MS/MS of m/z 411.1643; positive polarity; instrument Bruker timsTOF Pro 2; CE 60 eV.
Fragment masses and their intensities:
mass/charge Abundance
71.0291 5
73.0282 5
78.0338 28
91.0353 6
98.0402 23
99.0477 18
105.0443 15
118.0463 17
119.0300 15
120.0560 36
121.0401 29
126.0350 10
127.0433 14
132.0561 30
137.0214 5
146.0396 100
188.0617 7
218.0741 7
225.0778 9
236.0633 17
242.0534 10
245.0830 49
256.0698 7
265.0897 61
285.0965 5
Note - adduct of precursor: [M+H]+
Molecular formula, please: C19H21F3N4O3
Formula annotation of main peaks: 265.0897 C12H11F2N4O+; 245.0830 C12H10FN4O+; 242.0534 C10H7F3N3O+; 236.0633 C11H8F2N3O+; 132.0561 C7H6N3+; 120.0560 C6H6N3+; 118.0463 C5H6F2N+; 78.0338 C5H4N+
Enter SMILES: O=C(CCOCC1CC1)N1CCC(c2nc(-c3cccnc3)no2)(C(F)(F)F)C1
